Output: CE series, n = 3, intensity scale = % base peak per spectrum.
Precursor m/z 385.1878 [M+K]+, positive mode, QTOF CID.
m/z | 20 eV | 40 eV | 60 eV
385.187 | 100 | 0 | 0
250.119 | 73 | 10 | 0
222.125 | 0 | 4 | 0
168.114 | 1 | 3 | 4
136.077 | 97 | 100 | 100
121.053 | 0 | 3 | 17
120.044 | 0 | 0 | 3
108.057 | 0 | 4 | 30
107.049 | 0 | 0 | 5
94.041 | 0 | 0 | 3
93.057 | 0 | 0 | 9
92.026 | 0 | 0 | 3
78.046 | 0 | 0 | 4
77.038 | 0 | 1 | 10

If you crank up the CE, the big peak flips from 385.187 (C20H30KN2O3+) to 136.077 (C8H10NO+).
Can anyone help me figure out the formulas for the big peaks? 136.077 C8H10NO+; 121.053 C7H7NO+; 108.057 C7H8O+. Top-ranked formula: C20H30N2O3. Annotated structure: O=C(C1CCCN1C(=O)C12CC3CC(CC(C3)C1)C2)N1CCC(O)C1. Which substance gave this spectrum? (3S)-1-[1-(adamantane-1-carbonyl)pyrrolidine-2-carbonyl]pyrrolidin-3-ol.
